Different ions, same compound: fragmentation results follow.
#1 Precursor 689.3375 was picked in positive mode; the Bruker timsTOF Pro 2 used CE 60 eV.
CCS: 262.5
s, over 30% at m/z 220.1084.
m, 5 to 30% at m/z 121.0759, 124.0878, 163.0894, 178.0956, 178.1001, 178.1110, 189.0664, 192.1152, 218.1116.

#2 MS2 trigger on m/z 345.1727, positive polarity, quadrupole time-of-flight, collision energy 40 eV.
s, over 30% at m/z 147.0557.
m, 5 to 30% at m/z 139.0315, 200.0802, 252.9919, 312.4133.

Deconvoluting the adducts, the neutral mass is 344.1651 from 689.3375 as [2M+H]+, 344.1654 from 345.1727 as [M+H]+.
What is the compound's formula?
C18H21FN4O2
Write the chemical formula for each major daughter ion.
from the [2M+H]+ precursor, 220.1084 C11H14N3O2+, 178.0956 C9H12N3O+, 121.0759 C7H9N2+
Compound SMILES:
Cc1cc(F)cc(NC(=O)C2CCC(=O)N(C)C2c2cnn(C)c2)c1
Best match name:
N-(3-fluoro-5-methylphenyl)-1-methyl-2-(1-methyl-1H-pyrazol-4-yl)-6-oxopiperidine-3-carboxamide
